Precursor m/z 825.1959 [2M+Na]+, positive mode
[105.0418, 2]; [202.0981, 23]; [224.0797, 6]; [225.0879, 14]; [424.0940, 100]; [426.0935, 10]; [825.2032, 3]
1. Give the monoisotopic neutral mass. 401.1045
2. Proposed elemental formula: C19H19N3O5S
3. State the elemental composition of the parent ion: C38H38N6NaO10S2+
4. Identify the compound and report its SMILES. c1ccc(-n2c(=O)c(NS(=O)(=O)c3cccc(C(=O)OC)c3)c(C)n2C)cc1
5. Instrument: Bruker timsTOF Pro 2
6. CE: stepped 20/40/60 eV
7. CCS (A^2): 265.3
